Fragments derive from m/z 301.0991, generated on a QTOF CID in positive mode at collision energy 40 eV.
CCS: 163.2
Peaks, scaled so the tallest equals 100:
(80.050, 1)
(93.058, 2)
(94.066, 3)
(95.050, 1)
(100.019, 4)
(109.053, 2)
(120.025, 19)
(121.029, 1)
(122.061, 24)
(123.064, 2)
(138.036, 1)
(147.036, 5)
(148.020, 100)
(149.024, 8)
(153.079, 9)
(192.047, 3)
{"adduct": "[M+H]+", "neutral_mass": "300.0910", "precursor_ion": "C16H14FN2O3+", "fragments": "148.020 C8H3FNO+; 147.036 C8H4FN2+; 120.025 C7H3FN+; 100.019 C7H2N+", "formula": "C16H13FN2O3", "rdbe": "11", "groups": "amide, nitrile, benzene ring, morpholine, furan, aryl fluoride", "smiles": "C1CN(C(=O)c2cccc(F)c2C#N)CC(c2ccco2)O1"}
